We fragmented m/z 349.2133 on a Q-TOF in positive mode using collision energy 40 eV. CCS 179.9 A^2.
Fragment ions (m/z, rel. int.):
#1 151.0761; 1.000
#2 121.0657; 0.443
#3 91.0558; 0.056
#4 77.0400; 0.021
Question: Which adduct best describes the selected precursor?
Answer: [M+H]+
Question: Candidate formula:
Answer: C19H28N2O4
Question: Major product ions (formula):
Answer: 151.0761 C9H11O2+; 121.0657 C8H9O+; 91.0558 C7H7+
Question: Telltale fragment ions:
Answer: 121.0657 = methoxybenzyl; 91.0558 = benzyl/tropylium; 77.0400 = phenyl
Question: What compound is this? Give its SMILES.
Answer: COc1ccc(CN2CC(OC)CC2C(=O)N2CCCC2)c(OC)c1
